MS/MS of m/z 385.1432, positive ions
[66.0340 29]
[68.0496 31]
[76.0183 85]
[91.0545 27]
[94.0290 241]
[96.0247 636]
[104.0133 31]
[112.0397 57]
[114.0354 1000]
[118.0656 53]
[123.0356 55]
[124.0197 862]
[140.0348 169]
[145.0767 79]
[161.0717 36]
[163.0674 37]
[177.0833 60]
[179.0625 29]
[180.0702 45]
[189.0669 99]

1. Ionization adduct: [M+H]+
2. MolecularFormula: C18H17FN6O3
3. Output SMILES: CCN(CCc1cn(-c2cncc(C(=O)O)c2)nn1)C(=O)c1cncc(F)c1
4. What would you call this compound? 5-(4-{2-[N-ethyl-1-(5-fluoropyridin-3-yl)formamido]ethyl}-1H-1,2,3-triazol-1-yl)pyridine-3-carboxylic acid
5. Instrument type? Orbitrap ID-X
6. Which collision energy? 60% (normalized)
